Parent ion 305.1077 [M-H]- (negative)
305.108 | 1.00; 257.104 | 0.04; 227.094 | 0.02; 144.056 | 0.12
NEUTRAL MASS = 306.1150
CANDIDATE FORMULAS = C14H18N4O2S (-0.2 ppm), C8H17F3N4O5 (-0.4 ppm), C13H20ClFN2O3 (+1.1 ppm), C14H15F5N2 (-1.8 ppm); 22 CHNOPSFCl formulas within 5 ppm
FORMULA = C14H18N4O2S
GROUPS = amide; alcohol; thioether; pyridine; pyrazole
SMILES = CSCCC(CO)NC(=O)c1cc(-c2ccccn2)n[nH]1
INSTRUMENT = Orbitrap ID-X
COLLISION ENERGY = NCE 20%
